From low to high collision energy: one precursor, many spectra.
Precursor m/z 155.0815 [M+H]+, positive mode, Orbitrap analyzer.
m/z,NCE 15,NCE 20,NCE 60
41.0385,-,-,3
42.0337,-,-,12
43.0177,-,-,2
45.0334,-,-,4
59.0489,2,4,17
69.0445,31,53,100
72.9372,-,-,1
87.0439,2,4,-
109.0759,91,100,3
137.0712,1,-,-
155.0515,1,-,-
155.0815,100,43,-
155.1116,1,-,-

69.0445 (C3H5N2+) becomes the base peak at high energy, while 155.0815 (C7H11N2O2+) holds that role at low energy.
Interpreted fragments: 109.0759 C6H9N2+; 69.0445 C3H5N2+; 59.0489 C3H7O+
State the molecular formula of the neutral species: C7H10N2O2
In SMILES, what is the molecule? c1ccnn1C(C)(C)C(=O)O
Structure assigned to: 2-methyl-2-(1H-pyrazol-1-yl)propanoic acid
